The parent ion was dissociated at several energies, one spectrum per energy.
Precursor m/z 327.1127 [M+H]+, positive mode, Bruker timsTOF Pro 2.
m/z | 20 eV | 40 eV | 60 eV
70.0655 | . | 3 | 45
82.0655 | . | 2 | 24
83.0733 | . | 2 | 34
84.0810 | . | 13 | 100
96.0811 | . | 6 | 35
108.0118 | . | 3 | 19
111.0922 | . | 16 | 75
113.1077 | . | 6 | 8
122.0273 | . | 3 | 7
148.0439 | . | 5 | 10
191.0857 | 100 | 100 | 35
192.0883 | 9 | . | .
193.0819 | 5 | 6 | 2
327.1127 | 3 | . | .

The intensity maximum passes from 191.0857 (C7H15N2O2S+) at low energy to 84.0810 (C5H10N+) at high energy.
Which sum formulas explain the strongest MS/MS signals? 191.0857 C7H15N2O2S+, 148.0439 C5H10NO2S+, 111.0922 C6H11N2+, 108.0118 C2H6NO2S+, 96.0811 C6H10N+, 84.0810 C5H10N+, 83.0733 C5H9N+, 82.0655 C5H8N+
Formula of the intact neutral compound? C13H18N4O4S
Structure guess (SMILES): CS(=O)(=O)NC1CCCN(Cc2nc(-c3ccco3)no2)C1
